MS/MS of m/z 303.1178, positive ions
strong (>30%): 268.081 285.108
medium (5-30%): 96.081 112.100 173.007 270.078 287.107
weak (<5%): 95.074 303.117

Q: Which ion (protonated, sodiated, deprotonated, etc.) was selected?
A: [M+H]+
Q: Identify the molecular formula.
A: C13H19FN2O3S
Q: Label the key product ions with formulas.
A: 285.108 C13H18FN2O2S+; 268.081 C13H15FNO2S+; 173.007 C7H6FO2S+; 112.100 C6H12N2+; 96.081 C6H10N+
Q: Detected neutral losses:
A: H2O (water) to 285.108
Q: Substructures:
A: alcohol; primary amine; sulfonamide; benzene ring; piperidine; aryl fluoride
Q: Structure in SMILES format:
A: C1CC(O)(CN)CCN1S(=O)(=O)c1ccc(F)cc1C
Q: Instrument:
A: Bruker timsTOF Pro 2
Q: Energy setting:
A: 20 eV
Q: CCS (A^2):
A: 168.4
